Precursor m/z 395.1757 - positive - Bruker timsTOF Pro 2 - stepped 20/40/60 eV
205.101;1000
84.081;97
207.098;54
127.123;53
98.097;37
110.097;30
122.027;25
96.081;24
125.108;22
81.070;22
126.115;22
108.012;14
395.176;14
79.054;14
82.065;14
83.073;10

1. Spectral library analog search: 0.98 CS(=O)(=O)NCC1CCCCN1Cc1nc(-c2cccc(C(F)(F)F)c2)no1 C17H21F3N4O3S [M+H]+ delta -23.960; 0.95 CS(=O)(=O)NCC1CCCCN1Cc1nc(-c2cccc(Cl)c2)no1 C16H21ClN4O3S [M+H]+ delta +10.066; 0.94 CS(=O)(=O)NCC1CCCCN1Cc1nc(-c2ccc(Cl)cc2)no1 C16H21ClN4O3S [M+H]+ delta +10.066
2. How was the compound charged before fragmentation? [M+H]+
3. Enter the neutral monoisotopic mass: 394.1675
4. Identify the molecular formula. C18H26N4O4S
5. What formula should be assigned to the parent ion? C18H27N4O4S+
6. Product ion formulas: 127.123 C7H15N2+, 98.097 C6H12N+, 84.081 C5H10N+
7. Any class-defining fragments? 84.081 = tetrahydropyridinium (piperidine type)
8. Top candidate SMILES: CCOc1ccccc1-c1noc(CN2CCCCC2CNS(C)(=O)=O)n1
9. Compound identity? N-[(1-{[3-(2-ethoxyphenyl)-1,2,4-oxadiazol-5-yl]methyl}piperidin-2-yl)methyl]methanesulfonamide
